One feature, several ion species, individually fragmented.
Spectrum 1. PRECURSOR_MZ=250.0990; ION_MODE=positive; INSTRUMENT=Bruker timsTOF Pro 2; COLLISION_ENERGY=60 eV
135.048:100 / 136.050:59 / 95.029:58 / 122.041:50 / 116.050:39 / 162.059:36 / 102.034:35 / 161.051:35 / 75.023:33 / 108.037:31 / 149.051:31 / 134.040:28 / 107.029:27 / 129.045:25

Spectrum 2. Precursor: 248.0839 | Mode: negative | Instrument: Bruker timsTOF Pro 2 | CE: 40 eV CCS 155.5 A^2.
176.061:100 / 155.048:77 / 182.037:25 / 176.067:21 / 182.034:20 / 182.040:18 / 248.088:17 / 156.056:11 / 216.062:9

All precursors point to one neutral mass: 249.0917 from 250.0990 as [M+H]+; 249.0912 from 248.0839 as [M-H]-.
Formula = C12H12FN3O2
Fragments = from the [M-H]- precursor, 216.062 C11H7FN3O-
Smiles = COCC(=O)Nc1ccc(-n2cccn2)c(F)c1
